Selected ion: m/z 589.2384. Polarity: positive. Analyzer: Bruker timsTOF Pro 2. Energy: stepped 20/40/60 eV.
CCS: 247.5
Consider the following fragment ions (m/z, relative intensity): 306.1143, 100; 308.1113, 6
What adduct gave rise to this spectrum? [2M+Na]+
What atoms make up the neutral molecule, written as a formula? C14H21NO3S
Which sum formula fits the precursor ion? C28H42N2NaO6S2+
Interpreted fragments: 306.1143 C14H21NNaO3S+
